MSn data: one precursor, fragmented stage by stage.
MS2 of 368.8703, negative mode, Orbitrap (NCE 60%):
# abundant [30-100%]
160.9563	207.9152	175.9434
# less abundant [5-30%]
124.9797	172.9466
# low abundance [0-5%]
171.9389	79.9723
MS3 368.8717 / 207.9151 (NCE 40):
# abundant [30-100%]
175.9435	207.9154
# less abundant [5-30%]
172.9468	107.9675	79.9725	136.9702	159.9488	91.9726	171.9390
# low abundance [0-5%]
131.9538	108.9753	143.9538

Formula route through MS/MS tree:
C12H5Cl4O3S-, minus C6H3Cl2O gives C6H2Cl2O2S-
Question: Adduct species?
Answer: [M-H]-
Question: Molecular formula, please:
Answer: C12H6Cl4O3S
Question: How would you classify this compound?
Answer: Benzene and substituted derivatives / Phenyl sulfoxides
Question: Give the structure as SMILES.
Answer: Oc1c(Cl)cc(Cl)cc1[S+]([O-])c1cc(Cl)cc(Cl)c1O
Question: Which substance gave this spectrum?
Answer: Bithionoloxide
